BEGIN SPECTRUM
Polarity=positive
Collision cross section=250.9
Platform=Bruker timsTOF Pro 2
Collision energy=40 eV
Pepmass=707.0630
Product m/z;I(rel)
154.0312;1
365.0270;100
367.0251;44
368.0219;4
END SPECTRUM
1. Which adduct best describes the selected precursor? [2M+Na]+
2. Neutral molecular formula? C13H15ClN4OS2
3. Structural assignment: CC(C)NC(=O)CSc1nnc(Nc2ccccc2Cl)s1
